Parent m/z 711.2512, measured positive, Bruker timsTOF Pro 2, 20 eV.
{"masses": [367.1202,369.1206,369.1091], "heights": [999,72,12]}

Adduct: [2M+Na]+
Neutral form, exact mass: 344.1307
What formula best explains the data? C17H20N4O2S
